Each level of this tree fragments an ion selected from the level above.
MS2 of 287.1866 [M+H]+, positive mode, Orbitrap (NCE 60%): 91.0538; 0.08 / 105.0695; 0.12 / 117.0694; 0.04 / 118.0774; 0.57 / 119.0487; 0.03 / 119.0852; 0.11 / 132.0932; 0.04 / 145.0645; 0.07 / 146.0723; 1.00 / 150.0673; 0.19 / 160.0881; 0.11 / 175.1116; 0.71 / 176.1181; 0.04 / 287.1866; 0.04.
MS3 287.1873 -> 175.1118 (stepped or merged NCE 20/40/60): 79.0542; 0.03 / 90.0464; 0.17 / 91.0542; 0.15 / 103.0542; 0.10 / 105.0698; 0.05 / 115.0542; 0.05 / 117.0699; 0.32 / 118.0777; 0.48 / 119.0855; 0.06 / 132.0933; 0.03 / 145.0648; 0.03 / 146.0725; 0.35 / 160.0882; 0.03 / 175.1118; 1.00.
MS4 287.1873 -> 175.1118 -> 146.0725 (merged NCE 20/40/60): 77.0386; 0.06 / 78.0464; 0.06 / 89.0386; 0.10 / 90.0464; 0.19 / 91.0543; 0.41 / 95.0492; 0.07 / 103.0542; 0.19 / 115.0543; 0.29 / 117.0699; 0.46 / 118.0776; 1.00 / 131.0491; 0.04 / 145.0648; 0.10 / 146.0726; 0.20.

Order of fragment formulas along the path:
C16H23N4O+ -(C4H8N4)-> C12H15O+ -(C2H5)-> C10H10O+
- Formula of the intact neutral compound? C16H22N4O
- Translate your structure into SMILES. CCn1cnnc1NC(=O)c1ccc(C(C)(C)CC)cc1
